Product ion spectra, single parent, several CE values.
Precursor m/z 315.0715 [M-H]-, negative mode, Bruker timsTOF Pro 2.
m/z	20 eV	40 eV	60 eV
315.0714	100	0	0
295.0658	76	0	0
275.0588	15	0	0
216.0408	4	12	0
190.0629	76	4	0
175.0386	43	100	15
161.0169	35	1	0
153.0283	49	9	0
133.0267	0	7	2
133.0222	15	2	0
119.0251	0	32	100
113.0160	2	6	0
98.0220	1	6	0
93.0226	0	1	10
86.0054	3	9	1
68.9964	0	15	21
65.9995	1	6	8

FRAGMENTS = 295.0658 C12H9F2N4O3-; 275.0588 C12H8FN4O3-; 216.0408 C10H6N3O3-; 68.9964 CF3-
FORMULA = C12H11F3N4O3
SMILES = COc1ccc(-c2noc(CC(=O)NCC(F)(F)F)n2)cn1
